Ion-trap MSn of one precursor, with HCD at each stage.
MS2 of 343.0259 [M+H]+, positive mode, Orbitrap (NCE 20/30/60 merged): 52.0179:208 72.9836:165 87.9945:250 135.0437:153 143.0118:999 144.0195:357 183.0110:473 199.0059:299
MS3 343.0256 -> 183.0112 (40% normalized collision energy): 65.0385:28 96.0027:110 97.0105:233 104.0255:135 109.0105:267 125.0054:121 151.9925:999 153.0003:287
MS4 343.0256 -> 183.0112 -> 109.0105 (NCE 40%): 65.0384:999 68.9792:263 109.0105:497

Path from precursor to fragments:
C12H12ClN4O4S+ -(C4H5ClN4O)-> C8H7O3S+
Q: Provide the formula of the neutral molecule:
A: C12H11ClN4O4S
Q: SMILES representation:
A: N(Nc1ccc(Cl)nn1)S(=O)(=O)c1ccccc1C(=O)OC
